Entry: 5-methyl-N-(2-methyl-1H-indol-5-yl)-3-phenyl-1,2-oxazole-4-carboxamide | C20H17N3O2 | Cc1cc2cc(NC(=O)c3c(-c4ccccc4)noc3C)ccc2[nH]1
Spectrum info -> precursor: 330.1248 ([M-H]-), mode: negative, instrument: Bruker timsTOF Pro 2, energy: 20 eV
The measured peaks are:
158.062   14; 171.057   33; 185.072   8; 227.084   63; 288.113   6; 330.126   100
